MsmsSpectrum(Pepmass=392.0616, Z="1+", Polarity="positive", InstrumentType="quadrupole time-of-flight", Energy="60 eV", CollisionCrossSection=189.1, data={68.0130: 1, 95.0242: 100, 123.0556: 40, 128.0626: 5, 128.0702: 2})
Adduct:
[M+H]+
What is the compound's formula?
C17H18BrN3O3
Assign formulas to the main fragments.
128.0626 C10H8+, 123.0556 C6H7N2O+, 95.0242 C4H3N2O+
Notes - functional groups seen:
carboxylic acid, amide, benzene ring, pyrrolidine, pyrazole, aryl bromide
Output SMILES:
C(=O)(O)C1CN(C(=O)c2cnn(CC)c2)CC1c1ccc(Br)cc1
